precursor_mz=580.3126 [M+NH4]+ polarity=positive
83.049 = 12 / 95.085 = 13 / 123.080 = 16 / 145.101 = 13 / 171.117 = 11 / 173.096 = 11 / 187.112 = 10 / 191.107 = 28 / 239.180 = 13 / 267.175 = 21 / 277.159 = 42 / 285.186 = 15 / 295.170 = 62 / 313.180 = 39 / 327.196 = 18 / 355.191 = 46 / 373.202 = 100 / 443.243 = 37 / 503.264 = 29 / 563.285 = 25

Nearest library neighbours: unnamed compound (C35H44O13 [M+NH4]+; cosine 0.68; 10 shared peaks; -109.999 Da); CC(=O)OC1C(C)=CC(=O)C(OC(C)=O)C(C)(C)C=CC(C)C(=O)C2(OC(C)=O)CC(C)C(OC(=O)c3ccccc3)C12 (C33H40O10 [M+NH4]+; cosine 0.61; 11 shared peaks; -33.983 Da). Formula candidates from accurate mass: C30H42O10 (+1.7 ppm), C28H47FO6S2 (-1.8 ppm), C24H44ClFN8S2 (-2.7 ppm), C19H41F2N8O7P (-2.9 ppm); 177 CHNOPSFCl formulas within 5 ppm. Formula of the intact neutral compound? C30H42O10. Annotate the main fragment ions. 503.264 C28H39O8+; 443.243 C26H35O6+; 373.202 C22H29O5+; 355.191 C22H27O4+; 191.107 C12H15O2+. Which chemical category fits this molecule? Lipids and lipid-like molecules > Prenol lipids > Diterpenoids. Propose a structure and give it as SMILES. CCCC(=O)OC1C(C)CC2(OC(C)=O)C(=O)C3(C)C4CC(C)(C)C(OC(C)=O)C4C(=O)C3(C)C(OC(C)=O)C12. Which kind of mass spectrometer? Orbitrap ID-X. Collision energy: merged NCE 15/20/60.
